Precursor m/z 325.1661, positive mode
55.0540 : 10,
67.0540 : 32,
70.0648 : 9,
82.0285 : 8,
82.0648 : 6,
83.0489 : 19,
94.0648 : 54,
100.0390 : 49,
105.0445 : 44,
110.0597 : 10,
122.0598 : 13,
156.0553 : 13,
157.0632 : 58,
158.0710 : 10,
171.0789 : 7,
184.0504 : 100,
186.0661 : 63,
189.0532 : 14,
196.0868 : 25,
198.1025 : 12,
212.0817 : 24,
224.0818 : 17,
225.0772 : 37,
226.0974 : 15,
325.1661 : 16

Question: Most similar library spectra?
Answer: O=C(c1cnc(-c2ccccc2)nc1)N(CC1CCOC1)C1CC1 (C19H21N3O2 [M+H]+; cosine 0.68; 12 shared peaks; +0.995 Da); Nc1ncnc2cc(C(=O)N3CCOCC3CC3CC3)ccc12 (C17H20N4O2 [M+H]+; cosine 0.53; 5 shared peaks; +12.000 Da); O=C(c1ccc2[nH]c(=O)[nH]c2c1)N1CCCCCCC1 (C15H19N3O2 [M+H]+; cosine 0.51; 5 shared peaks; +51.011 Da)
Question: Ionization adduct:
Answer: [M+H]+
Question: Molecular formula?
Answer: C18H20N4O2
Question: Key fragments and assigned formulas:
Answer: 186.0661 C10H8N3O+; 184.0504 C10H6N3O+; 157.0632 C9H7N3+
Question: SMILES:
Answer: O=C(c1cnc(-c2ccccn2)nc1)N(CC1CCOC1)C1CC1
Question: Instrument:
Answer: Orbitrap ID-X
Question: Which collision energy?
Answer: NCE 45%
